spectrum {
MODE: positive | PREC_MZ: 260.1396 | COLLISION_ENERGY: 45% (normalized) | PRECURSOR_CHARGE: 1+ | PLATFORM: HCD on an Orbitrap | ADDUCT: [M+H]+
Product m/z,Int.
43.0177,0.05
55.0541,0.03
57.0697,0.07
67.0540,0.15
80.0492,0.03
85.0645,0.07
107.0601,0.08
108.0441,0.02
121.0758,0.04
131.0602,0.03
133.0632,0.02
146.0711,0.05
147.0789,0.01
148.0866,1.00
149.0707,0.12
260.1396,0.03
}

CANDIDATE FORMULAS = C14H17N3O2 (+1.0 ppm), C7H17N9S (-1.7 ppm), C9H20F3N3S (-2.6 ppm); 7 CHNOPSFCl formulas within 5 ppm
FORMULA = C14H17N3O2
PRECURSOR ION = C14H18N3O2+
FRAGMENTS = 148.0866 C8H10N3+, 67.0540 C5H7+, 57.0697 C4H9+
SMILES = C1CC(C(=O)Nc2ccc3c(C)[nH]nc3c2)CCO1
